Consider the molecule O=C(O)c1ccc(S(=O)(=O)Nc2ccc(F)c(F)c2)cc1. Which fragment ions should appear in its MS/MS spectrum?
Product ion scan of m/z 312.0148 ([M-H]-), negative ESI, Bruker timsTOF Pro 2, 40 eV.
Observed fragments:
abundant (30-100%):
202.047,204.063
less abundant (5-30%):
87.012,93.035,127.024,128.032,164.051,184.057
low abundance (0-5%):
107.019,248.052,312.015
CCS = 163.0
